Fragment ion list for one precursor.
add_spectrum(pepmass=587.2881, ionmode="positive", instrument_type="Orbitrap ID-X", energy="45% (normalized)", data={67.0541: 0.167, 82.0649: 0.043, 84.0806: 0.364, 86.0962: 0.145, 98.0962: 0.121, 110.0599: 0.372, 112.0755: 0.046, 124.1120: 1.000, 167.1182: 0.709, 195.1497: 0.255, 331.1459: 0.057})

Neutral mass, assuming [M+H]+: 587.2881 - 1.0073 = 586.2808 Da.
Elemental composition C33H38N4O6 (+2.9 ppm, RDBE 17), picked from 224 formulas within 5 ppm.
Assign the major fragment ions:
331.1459 C21H19N2O2+, loss of C12H20N2O4
195.1497 C11H19N2O+, loss of C22H20N2O5
167.1182 C9H15N2O+, loss of C24H24N2O5
124.1120 C8H14N+, loss of C25H25N3O6
110.0599 C6H8NO+, loss of C27H31N3O5
98.0962 C6H12N+, loss of C27H27N3O6
86.0962 C5H12N+, loss of C28H27N3O6
84.0806 C5H10N+, loss of C28H29N3O6; tetrahydropyridinium (piperidine type)
67.0541 C5H7+, loss of C28H32N4O6
Compound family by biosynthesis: Alkaloids; Tryptophan alkaloids; Pyrroloquinoline alkaloids
Anyone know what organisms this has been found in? Taiwanofungus camphoratus, Glycyrrhiza glabra
The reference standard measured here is irinotecan, C33H38N4O6, CCc1c2c(nc3ccc(OC(=O)N4CCC(N5CCCCC5)CC4)cc13)-c1cc3c(c(=O)n1C2)COC(=O)C3(O)CC.
